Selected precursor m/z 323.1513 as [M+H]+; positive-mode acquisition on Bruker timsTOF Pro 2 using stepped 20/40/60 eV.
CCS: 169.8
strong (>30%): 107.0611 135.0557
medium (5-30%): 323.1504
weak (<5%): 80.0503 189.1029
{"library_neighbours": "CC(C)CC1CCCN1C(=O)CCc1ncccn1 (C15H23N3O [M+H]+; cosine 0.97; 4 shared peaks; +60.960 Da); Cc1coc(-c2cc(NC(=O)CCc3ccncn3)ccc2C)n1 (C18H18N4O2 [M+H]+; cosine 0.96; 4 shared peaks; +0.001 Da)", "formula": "C18H18N4O2", "fragments": "135.0557 C7H7N2O+, 107.0611 C6H7N2+, 80.0503 C5H6N+", "groups": "amide, nitrile, benzene ring, morpholine, pyrimidine", "smiles": "N#Cc1cccc(C2CN(C(=O)CCc3ccncn3)CCO2)c1"}
